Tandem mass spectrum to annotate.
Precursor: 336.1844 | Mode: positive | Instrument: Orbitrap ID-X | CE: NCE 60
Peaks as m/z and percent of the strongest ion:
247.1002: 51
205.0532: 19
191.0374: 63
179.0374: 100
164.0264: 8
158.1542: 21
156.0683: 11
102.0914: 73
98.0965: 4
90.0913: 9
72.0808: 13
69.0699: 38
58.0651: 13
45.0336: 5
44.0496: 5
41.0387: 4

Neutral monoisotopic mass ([M+H]+): 336.1844 - 1.0073 = 335.1771 Da
Taking C18H26ClN3O from the 13 candidates at 5 ppm (+2.0 ppm error, RDBE 7).
Annotated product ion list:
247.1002 C14H16ClN2+, loss of C4H11NO
205.0532 C11H10ClN2+, loss of C7H17NO
191.0374 C10H8ClN2+, loss of C8H19NO
179.0374 C9H8ClN2+, loss of C9H19NO
158.1542 C9H20NO+, loss of C9H7ClN2
102.0914 C5H12NO+, loss of C13H15ClN2
69.0699 C5H9+, loss of C13H18ClN3O
Portions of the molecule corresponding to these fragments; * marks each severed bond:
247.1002 *CCCC(C)Nc1ccnc2cc(Cl)ccc12
205.0532 *C(C)Nc1ccnc2cc(Cl)ccc12
191.0374 *C(*)Nc1ccnc2cc(Cl)ccc12
179.0374 *Nc1ccnc2cc(Cl)ccc12
Identity: Hydroxychloroquine, C18H26ClN3O, structure c12ccc(Cl)cc1nccc2NC(C)CCCN(CC)CCO.
